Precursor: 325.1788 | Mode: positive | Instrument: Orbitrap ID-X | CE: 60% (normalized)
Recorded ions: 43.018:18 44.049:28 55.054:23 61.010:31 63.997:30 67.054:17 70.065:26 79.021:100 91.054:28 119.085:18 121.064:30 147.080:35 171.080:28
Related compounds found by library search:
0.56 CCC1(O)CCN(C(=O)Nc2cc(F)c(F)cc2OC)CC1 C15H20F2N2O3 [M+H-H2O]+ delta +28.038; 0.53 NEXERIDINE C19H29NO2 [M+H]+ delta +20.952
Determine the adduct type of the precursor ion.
[M+H-2H2O]+
Provide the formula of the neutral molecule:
C21H28O5
Assign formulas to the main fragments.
147.080 C10H11O+; 121.064 C8H9O+; 91.054 C7H7+
State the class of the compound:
Hydroxysteroids
Molecular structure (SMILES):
CC12C=CC(=O)C=C1CCC1C2C(O)CC2(C)C1CCC2(O)C(=O)CO
Identity:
prednisolone
